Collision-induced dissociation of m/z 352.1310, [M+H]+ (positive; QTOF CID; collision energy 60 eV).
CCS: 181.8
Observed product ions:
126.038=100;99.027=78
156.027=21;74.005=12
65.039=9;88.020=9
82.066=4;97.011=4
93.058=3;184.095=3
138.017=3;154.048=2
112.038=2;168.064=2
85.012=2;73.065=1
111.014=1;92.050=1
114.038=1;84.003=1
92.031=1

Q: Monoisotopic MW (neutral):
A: 351.1228
Q: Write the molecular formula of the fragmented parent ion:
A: C14H21F3N3O2S+
Q: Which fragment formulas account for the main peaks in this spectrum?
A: 156.027 C4H5F3NO2+, 126.038 C6H8NS+, 97.011 C5H5S+, 82.066 C5H8N+
Q: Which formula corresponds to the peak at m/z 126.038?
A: C6H8NS+
Q: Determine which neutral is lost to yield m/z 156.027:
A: C10H16N2S
Q: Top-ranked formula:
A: C14H20F3N3O2S
Q: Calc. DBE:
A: 5
Q: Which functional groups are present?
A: urea, morpholine, thiazole, trifluoromethyl
Q: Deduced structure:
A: CCc1cnc(CNC(=O)N2CC(C(F)(F)F)OC(C)(C)C2)s1
